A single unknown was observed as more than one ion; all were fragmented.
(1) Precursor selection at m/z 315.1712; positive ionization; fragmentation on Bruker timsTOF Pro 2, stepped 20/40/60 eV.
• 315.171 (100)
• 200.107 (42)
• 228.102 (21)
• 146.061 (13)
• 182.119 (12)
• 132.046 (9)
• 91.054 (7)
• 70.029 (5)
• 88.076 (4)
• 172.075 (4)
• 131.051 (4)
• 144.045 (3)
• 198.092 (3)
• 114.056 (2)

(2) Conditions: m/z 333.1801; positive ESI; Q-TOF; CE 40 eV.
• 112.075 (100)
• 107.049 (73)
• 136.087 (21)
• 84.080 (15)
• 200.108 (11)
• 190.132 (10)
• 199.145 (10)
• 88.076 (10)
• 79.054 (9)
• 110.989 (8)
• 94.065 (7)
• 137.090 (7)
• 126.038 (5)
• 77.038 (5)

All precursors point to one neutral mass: 332.1745 from 315.1712 as [M+H-H2O]+, 332.1728 from 333.1801 as [M+H]+.
{"formula": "C18H24N2O4", "fragments": "from the [M+H-H2O]+ precursor, 228.102 C14H14NO2+; 200.107 C13H14NO+; 182.119 C10H16NO2+; 146.061 C9H8NO+; 132.046 C8H6NO+", "smiles": "c1ccc(O)c(CC(=O)N2CCC(C(=O)N3CCOCC3)CC2)c1", "name": "2-(2-hydroxyphenyl)-1-[4-(morpholine-4-carbonyl)piperidin-1-yl]ethan-1-one"}
